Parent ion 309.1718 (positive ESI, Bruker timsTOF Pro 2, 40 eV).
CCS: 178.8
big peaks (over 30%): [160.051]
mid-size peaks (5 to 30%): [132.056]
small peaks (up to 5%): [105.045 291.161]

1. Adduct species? [M+H]+
2. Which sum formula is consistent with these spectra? C18H20N4O
3. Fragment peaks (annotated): 160.051 C8H6N3O+; 132.056 C7H6N3+
4. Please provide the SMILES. CCc1ccc(NC(=O)c2cnn3ccc(C)nc23)cc1CC
5. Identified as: N-(3,4-diethylphenyl)-5-methylpyrazolo[1,5-a]pyrimidine-3-carboxamide
